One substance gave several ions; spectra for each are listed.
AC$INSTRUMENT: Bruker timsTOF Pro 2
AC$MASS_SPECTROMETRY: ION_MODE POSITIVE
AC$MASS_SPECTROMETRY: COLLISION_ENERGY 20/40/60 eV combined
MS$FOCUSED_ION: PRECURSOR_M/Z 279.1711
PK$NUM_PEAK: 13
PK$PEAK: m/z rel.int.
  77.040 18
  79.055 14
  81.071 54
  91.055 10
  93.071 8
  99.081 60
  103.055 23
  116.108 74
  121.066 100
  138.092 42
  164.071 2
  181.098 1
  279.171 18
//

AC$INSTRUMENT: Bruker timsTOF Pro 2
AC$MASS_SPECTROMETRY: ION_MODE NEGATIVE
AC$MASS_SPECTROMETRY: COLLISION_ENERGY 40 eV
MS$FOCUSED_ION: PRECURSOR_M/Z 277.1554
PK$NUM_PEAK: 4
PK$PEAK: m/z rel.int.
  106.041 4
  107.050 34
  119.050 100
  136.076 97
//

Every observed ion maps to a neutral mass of 278.1638 from 279.1711 as [M+H]+, 278.1627 from 277.1554 as [M-H]-.
FORMULA	C15H22N2O3
FRAGMENTS	from the [M-H]- precursor, 136.076 C8H10NO-; 119.050 C8H7O-; 107.050 C7H7O-; 106.041 C7H6O-
SMILES	O=C(NCCc1ccccc1O)NC1CCCOCC1
